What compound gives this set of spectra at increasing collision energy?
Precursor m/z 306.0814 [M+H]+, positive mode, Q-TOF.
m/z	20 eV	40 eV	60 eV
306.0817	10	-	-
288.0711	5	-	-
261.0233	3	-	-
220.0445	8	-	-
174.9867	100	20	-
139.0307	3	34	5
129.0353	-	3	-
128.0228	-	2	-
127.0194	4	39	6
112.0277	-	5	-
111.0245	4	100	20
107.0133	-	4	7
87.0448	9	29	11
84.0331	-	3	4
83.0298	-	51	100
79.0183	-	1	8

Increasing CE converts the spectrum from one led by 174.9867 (C6H4FO3S+) to one led by 83.0298 (C5H4F+).
What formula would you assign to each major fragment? 174.9867 C6H4FO3S+, 111.0245 C6H4FO+, 87.0448 C4H7O2+, 83.0298 C5H4F+
From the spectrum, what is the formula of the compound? C12H16FNO5S
Proposed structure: CN(C)S(=O)(=O)c1ccc(OCCCC(=O)O)c(F)c1
